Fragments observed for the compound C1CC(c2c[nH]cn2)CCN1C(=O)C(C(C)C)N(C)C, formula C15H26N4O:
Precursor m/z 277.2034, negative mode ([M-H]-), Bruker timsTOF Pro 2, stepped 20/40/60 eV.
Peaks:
277.2035 / 999, 219.1250 / 64, 150.1035 / 588, 148.0873 / 69, 121.0766 / 233, 106.0529 / 54, 93.0460 / 60
Collision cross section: 174.5
